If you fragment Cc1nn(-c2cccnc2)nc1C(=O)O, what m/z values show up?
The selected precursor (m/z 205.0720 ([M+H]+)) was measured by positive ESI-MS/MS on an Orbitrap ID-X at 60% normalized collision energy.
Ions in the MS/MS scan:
mz:
41.0384 53.0383 56.0492 65.0382 66.0334 67.0412 78.0334 79.0412 80.0490 92.0491 93.0443 96.0439
I:
17 18 33 90 79 7 4 16 26 19 100 7
ann:
- - - - - - [C5H4N+] [C5H5N+] [C5H6N+] - - -
